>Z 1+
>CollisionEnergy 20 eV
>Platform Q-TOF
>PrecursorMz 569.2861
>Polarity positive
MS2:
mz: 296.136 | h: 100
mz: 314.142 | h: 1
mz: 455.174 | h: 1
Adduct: [2M+Na]+
Neutral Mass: 273.1477
Formula: C15H19N3O2
Precursor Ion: C30H38N6NaO4+
